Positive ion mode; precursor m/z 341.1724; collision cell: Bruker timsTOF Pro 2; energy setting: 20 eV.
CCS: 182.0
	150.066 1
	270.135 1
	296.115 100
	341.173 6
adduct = [M+H]+
formula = C17H20N6O2
neutral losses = C2H7N (dimethylamine or ethylamine) to 296.115
smiles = c1cc(N2CCN(C(=O)c3cnccn3)CC2)ncc1C(=O)NCC
